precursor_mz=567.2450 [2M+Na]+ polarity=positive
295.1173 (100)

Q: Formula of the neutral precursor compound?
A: C14H16N4O2
Q: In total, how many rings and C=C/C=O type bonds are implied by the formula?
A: 9
Q: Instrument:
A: Bruker timsTOF Pro 2
Q: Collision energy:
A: 60 eV
Q: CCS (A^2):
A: 230.7
